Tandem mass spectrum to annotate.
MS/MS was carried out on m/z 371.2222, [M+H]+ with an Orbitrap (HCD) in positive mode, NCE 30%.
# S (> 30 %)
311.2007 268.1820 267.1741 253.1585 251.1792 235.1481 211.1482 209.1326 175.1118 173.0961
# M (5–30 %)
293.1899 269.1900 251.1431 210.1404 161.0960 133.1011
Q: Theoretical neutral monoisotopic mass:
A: 370.2144
Q: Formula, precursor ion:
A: C23H31O4+
Q: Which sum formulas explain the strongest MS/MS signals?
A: 311.2007 C21H27O2+, 268.1820 C19H24O+, 253.1585 C18H21O+, 175.1118 C12H15O+, 173.0961 C12H13O+
Q: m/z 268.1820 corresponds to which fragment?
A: C19H24O+
Q: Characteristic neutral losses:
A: C2H4O2 (acetic acid) to 311.2007
Q: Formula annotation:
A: C23H30O4
Q: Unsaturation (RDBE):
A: 9
Q: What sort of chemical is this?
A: Lipids and lipid-like molecules > Steroids and steroid derivatives > Pregnane steroids
Q: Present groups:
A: ester; ketone; steroid-type tetracycle
Q: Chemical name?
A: Nomegestrol acetate
Q: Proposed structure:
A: CC(=O)OC1(C(C)=O)CCC2C3C=C(C)C4=CC(=O)CCC4C3CCC21C
